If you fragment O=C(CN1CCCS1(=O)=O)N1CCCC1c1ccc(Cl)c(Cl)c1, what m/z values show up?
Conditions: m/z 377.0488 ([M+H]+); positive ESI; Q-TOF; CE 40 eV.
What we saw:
134.028  100
164.039  18
199.008  13
129.070  7
163.032  6
158.978  3
127.055  3
128.063  2
CCS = 183.6
